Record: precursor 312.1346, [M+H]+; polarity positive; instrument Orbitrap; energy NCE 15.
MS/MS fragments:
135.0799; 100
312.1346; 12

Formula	C17H17N3O3
Smiles	COc1ccc(CCn2cc(-c3nc(C)no3)ccc2=O)cc1
